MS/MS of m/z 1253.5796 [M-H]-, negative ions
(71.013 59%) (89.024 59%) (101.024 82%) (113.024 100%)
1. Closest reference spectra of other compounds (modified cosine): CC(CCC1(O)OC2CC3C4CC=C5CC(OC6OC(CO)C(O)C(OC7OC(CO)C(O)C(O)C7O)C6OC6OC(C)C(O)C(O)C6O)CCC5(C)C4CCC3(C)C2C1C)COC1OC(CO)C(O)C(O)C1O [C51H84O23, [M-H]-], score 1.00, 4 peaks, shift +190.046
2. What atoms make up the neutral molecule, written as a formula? C58H94O29
3. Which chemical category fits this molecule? Prenol lipids
4. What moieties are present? ester, alcohol, glycoside
5. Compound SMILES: CC1OC(OC2C(OC(=O)C34CCC(C)(C)CC3C3=CCC5C6(C)CC(O)C(OC7OC(COC8OC(CO)C(O)C(O)C8O)C(O)C(O)C7O)C(CO)(CO)C6CCC5(C)C3(C)CC4O)OCC(O)C2O)C(O)C(O)C1OC1OCC(O)C(O)C1O
6. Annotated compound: Deapi-platycodin D3
7. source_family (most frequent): Campanulaceae
8. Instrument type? Orbitrap ID-X
9. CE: NCE 45%
